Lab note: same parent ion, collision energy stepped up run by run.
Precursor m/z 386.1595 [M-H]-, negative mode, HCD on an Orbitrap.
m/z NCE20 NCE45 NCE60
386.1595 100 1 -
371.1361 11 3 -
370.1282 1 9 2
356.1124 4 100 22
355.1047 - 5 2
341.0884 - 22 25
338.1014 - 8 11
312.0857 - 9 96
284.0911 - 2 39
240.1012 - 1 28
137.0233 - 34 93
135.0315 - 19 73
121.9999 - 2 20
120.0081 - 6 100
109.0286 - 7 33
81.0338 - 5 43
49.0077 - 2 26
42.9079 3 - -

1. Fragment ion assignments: 371.1361 C20H21NO6-, 356.1124 C19H18NO6-, 338.1014 C19H16NO5-, 312.0857 C17H14NO5-, 284.0911 C16H14NO4-, 240.1012 C15H14NO2-, 135.0315 C7H5NO2-, 81.0338 C5H5O-
2. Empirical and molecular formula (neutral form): C21H25NO6
3. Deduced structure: COc1cc(C(=O)Nc2ccc(C(=O)OCC(C)C)cc2)cc(OC)c1OC
